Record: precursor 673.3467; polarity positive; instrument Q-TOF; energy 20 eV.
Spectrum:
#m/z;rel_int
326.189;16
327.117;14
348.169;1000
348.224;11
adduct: [2M+Na]+
formula: C19H23N3O2
